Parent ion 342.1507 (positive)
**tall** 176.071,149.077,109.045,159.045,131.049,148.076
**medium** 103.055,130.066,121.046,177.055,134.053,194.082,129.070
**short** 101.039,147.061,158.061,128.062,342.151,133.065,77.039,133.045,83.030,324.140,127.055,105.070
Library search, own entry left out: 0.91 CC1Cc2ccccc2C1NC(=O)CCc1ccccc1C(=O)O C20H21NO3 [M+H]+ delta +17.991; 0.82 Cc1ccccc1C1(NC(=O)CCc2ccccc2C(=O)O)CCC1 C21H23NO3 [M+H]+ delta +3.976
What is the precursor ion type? [M+H]+
If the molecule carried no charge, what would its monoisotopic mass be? 341.1427
Write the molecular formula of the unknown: C20H20FNO3
Formula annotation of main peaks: 149.077 C10H10F+; 131.049 C9H7O+; 109.045 C7H6F+
Telltale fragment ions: 109.045 = fluorobenzyl
Q: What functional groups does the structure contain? carboxylic acid, amide, benzene ring, aryl fluoride
Structure, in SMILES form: O=C(CCc1ccccc1C(=O)O)NC1(c2ccccc2F)CCC1
MS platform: Bruker timsTOF Pro 2
Which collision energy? stepped 20/40/60 eV
CCS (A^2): 177.1
